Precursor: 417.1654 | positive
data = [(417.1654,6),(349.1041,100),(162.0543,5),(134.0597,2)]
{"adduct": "[M+H]+", "formula": "C22H20N6O3", "fragments": "349.1041 C17H13N6O3+; 162.0543 C9H8NO2+", "smiles": "C(c1nc(-c2ccc3c(c2)nnn3C2CCCC2)no1)N1C(=O)COc2ccccc21", "instrument": "Orbitrap ID-X", "collision_energy": "30% (normalized)"}
